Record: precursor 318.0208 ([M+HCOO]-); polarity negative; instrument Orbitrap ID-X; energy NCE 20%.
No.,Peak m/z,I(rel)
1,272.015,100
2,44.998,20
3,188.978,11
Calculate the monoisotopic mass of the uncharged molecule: 273.0226. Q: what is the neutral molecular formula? C11H12ClNO3S. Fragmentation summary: 272.015 C11H11ClNO3S-; 188.978 C7H6ClO2S-. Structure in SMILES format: CS(=O)(=O)c1cc(C(=O)NC2CC2)ccc1Cl. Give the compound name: 4-chloro-N-cyclopropyl-3-methanesulfonylbenzamide.
